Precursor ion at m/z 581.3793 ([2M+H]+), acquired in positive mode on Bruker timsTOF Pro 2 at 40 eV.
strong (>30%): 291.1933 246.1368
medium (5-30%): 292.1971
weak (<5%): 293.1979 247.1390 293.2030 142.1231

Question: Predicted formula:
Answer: C14H22N6O
Question: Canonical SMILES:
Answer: Cc1nnc2ccc(NCC3(N(C)C)CCOCC3)nn12
